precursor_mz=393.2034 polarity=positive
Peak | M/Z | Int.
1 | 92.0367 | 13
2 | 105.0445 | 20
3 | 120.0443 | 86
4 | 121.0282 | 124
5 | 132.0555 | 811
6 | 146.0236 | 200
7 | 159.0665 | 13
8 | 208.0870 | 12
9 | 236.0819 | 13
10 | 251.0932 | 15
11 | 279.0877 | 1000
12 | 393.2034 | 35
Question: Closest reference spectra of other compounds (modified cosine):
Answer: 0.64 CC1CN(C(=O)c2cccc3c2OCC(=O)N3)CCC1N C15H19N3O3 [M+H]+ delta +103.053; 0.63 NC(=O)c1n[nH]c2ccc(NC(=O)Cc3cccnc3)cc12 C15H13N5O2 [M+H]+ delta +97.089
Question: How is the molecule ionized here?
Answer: [M+H]+
Question: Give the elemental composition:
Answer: C21H24N6O2
Question: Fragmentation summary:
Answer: 279.0877 C15H11N4O2+; 146.0236 C8H4NO2+; 132.0555 C7H6N3+; 120.0443 C7H6NO+
Question: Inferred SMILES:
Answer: CCN1CCN(C(=O)c2ccc(NC(=O)c3nc(C)nc4[nH]ccc34)cc2)CC1
Question: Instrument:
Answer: Orbitrap ID-X
Question: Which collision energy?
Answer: stepped or merged NCE 20/30/60
